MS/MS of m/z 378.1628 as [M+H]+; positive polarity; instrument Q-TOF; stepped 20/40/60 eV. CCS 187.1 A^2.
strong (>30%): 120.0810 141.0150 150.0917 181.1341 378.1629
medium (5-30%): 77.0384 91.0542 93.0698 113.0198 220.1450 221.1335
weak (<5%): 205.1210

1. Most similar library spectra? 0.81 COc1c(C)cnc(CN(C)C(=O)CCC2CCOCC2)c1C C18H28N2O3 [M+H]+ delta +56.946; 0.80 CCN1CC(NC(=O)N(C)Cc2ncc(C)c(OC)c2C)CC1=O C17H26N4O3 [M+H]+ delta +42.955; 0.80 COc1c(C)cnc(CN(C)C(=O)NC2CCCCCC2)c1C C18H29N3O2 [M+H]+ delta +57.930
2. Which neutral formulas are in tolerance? C19H21F2N3O3 (+1.1 ppm), C15H20FN9S (+2.3 ppm), C14H30ClF2N3S2 (+4.6 ppm); 92 CHNOPSFCl formulas within 10 ppm
3. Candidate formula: C19H21F2N3O3
4. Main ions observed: 150.0917 C9H12NO+, 141.0150 C7H3F2O+, 120.0810 C8H10N+
5. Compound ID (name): 2-[(3,5-difluorophenyl)formamido]-N-[(4-methoxy-3,5-dimethylpyridin-2-yl)methyl]-N-methylacetamide
6. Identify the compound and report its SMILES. COc1c(C)cnc(CN(C)C(=O)CNC(=O)c2cc(F)cc(F)c2)c1C
